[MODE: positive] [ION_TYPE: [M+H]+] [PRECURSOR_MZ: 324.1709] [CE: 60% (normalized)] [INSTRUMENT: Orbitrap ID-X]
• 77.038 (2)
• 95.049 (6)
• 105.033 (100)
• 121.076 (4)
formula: C19H21N3O2
diagnostic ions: 105.033 = benzoyl, 77.038 = phenyl
smiles: CC(C)C(NC(=O)c1ccccc1)C(=O)NN=Cc1ccccc1
